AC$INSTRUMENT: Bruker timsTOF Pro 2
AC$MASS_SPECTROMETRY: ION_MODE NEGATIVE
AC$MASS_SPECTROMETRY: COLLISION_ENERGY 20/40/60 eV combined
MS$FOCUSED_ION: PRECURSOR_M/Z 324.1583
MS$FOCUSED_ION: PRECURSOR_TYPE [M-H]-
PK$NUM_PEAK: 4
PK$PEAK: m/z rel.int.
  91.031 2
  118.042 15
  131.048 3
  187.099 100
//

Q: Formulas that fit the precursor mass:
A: C13H28NO6P (+0.5 ppm), C16H19N7O (+1.4 ppm), C11H25FN5O3P (-7.2 ppm), C14H29Cl2N3O (-9.8 ppm); 33 CHNOPSFCl formulas within 10 ppm
Q: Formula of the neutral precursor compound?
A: C16H19N7O
Q: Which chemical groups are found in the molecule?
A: nitrile, urea, pyridine, piperazine, pyrazole
Q: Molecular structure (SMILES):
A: Cn1nccc1CNC(=O)N1CCN(c2ccc(C#N)cn2)CC1
